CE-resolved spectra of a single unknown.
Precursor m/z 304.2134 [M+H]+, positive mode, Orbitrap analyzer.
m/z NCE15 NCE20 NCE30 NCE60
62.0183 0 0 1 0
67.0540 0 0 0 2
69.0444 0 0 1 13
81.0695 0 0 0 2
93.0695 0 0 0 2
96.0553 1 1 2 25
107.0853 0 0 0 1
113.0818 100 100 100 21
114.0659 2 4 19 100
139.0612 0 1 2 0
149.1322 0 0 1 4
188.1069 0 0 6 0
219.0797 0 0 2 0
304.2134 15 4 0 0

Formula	C16H25N5O
Name	1-[(adamantan-2-yl)methyl]-3-[(1-methyl-1H-1,2,4-triazol-3-yl)methyl]urea
Smiles	C12CC3CC(C1)C(CNC(=O)NCc1ncn(C)n1)C(C3)C2
